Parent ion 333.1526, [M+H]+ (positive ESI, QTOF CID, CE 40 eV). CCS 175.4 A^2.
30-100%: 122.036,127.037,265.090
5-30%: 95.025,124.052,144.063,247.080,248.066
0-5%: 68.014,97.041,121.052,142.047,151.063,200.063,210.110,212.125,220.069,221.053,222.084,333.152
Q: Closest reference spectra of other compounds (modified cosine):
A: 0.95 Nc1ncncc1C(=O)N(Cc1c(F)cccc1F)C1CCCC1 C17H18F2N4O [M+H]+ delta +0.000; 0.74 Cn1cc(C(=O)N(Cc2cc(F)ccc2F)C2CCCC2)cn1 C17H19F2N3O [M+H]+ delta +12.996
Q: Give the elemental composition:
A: C17H18F2N4O
Q: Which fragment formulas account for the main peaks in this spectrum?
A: 265.090 C12H11F2N4O+, 127.037 C7H5F2+, 122.036 C5H4N3O+
Q: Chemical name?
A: 4-amino-N-cyclopentyl-N-[(2,5-difluorophenyl)methyl]pyrimidine-5-carboxamide
Q: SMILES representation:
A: Nc1ncncc1C(=O)N(Cc1cc(F)ccc1F)C1CCCC1
